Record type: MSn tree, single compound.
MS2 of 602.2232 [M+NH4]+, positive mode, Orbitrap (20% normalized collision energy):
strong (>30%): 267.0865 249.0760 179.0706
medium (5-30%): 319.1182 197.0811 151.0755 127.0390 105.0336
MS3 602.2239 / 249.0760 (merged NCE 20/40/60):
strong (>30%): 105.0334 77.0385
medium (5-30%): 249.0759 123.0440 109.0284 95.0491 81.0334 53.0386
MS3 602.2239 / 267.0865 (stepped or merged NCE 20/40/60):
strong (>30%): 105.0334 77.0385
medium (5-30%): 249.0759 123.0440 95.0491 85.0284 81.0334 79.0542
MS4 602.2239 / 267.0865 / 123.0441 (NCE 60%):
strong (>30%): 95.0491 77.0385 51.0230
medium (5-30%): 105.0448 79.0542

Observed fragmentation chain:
C30H36NO12+, minus C17H23NO7 gives C13H13O5+
C30H36NO12+, minus C17H21NO6 gives C13H15O6+, minus C6H8O4 gives C7H7O2+
Q: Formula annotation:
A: C30H32O12
Q: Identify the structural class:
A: Prenol lipids / Terpene glycosides
Q: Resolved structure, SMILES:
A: CC12CC3(O)OC(O1)C1(COC(=O)c4ccccc4)C3CC21OC1OC(COC(=O)c2ccccc2)C(O)C(O)C1O
Q: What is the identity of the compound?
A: Benzoylpaeoniflorin
Q: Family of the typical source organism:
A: Paeoniaceae
